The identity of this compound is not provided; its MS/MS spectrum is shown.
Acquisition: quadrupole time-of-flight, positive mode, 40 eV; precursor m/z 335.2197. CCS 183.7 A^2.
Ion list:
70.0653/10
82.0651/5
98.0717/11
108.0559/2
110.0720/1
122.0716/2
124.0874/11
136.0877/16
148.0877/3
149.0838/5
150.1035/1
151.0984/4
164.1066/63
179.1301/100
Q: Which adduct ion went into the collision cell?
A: [M+H]+
Q: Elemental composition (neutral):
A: C16H26N6O2
Q: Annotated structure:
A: Cc1cc(N2CCN(CC(=O)N3CCCC(C(N)=O)C3)CC2)n[nH]1
